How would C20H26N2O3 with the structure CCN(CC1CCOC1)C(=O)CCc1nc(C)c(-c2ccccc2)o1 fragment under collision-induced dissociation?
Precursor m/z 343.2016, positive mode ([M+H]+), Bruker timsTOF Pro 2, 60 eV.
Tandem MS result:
**s (above 30% of base peak)** 103.055
**m (5-30%)** 77.039 [C6H5+]	117.070
**w (below 5%)** 172.076 [C11H10NO+]	115.055	138.067 [C8H10O2+]	91.054
